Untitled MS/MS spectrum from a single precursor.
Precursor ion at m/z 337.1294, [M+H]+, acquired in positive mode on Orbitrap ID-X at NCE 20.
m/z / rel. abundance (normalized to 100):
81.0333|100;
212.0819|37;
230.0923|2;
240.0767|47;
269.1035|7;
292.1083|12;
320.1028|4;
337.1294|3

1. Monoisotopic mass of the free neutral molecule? 336.1222
2. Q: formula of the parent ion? C18H17N4O3+
3. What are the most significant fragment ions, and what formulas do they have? 320.1028 C18H14N3O3+; 269.1035 C14H13N4O2+; 240.0767 C13H10N3O2+; 212.0819 C12H10N3O+; 81.0333 C5H5O+
4. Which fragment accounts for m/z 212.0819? C12H10N3O+
5. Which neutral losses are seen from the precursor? H3N (ammonia) to 320.1028
6. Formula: C18H16N4O3
7. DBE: 13
8. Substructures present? amide; benzene ring; indole; furan
9. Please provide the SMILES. Cc1nnc(-c2cc3ccccc3n2CC(=O)NCc2ccco2)o1
